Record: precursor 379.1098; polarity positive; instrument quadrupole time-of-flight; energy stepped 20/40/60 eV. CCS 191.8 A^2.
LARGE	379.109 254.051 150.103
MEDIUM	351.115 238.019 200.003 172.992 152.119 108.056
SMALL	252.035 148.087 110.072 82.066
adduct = [M+H]+
formula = C18H20Cl2N4O
smiles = Cn1cc(N2CCCC(N3CCc4cc(Cl)cc(Cl)c4C3)C2=O)cn1
